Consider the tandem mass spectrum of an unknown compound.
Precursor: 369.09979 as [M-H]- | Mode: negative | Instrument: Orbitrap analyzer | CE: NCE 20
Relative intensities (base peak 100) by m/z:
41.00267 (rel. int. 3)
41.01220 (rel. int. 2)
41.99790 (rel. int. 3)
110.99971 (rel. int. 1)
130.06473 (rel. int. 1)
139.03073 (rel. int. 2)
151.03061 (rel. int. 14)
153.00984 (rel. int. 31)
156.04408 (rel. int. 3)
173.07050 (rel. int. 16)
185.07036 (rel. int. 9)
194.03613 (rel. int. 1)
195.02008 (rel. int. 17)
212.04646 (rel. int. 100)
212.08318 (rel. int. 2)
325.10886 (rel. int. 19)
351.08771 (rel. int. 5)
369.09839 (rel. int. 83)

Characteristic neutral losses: H2O (water) to 351.08771, CO2 (carbon dioxide) to 325.10886
Give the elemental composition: C20H19ClN2O3
Structure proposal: O=C(O)CC(CNC(=O)Cc1c[nH]c2ccccc12)c1ccc(Cl)cc1
